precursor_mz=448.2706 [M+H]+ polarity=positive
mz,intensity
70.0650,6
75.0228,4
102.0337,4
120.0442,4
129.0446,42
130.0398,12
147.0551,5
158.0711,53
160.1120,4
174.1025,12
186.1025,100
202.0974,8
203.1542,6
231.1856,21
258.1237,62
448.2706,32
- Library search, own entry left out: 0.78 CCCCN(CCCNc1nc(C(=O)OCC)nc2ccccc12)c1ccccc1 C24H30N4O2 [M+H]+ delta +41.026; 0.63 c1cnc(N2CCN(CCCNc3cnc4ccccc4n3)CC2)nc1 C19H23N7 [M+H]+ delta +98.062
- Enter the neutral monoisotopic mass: 447.2634
- Formulas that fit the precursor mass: C26H33N5O2 (-0.2 ppm), C26H41NOS2 (+0.8 ppm), C18H35ClFN9O (-0.9 ppm), C18H37F4N5OS (-4.9 ppm); 38 CHNOPSFCl formulas within 5 ppm
- Empirical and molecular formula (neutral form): C26H33N5O2
- Structural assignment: CCOC(=O)c1nc(NCCCN2CCN(c3cc(C)ccc3C)CC2)c2ccccc2n1
- MS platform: Orbitrap ID-X, MSn scans merged into one pseudo-MS2
- Which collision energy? stepped or merged NCE 20/40/45/60
